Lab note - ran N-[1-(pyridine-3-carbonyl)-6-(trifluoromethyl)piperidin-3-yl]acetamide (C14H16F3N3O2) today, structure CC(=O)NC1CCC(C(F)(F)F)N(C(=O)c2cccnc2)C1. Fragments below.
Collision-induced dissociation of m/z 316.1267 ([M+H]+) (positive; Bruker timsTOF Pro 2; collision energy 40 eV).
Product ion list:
  '152.069' '0.117' "C6H9F3N+"
  '106.029' '1.000' "C6H4NO+"
  '78.035' '0.506'
CCS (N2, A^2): 166.9
